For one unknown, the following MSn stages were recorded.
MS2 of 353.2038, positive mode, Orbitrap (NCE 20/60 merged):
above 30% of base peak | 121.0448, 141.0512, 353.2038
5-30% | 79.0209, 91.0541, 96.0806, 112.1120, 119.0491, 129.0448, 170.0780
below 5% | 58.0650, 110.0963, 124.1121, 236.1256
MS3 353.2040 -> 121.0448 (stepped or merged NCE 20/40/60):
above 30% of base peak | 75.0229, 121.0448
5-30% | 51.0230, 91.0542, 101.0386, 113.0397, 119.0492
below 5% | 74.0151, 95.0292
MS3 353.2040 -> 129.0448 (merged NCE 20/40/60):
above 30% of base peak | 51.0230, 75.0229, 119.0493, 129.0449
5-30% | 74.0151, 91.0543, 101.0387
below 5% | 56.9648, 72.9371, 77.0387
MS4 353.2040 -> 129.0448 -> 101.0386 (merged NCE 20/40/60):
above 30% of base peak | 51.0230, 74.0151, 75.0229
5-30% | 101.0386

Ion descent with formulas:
C19H27F2N2O2+ -(C11H21FN2O2)-> C8H6F+
ADDUCT	[M+H]+
FORMULA	C19H26F2N2O2
SMILES	CCN1CC2(CCN(CCc3cc(F)ccc3F)CC2)OC(C)C1=O
